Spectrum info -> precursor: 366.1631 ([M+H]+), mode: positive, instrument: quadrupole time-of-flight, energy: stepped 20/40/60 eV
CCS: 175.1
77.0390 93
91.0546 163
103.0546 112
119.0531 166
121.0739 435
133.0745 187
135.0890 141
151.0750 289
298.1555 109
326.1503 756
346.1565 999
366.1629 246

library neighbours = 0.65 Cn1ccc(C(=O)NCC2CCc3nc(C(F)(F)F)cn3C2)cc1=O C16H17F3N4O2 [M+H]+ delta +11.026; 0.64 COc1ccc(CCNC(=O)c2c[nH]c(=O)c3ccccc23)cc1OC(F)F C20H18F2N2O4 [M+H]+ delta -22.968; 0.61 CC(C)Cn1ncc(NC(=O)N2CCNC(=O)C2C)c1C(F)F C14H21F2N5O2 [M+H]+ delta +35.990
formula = C18H21F2N3O3
fragments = 346.1565 C18H21FN3O3+, 326.1503 C18H20N3O3+, 298.1555 C17H20N3O2+, 151.0750 C9H11O2+, 133.0745 C8H9N2+, 103.0546 C8H7+, 91.0546 C7H7+, 77.0390 C6H5+
diagnostic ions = 91.0546 = benzyl/tropylium; 77.0390 = phenyl
groups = amide, methoxy, benzene ring, pyrazole
smiles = COc1ccc(CCNC(=O)C2CCCc3[nH]ncc32)cc1OC(F)F
